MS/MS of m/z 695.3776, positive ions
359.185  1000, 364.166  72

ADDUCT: [2M+Na]+
FORMULA: C20H24N4O
INSTRUMENT: Bruker timsTOF Pro 2
COLLISION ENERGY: stepped 20/40/60 eV
CCS: 255.7
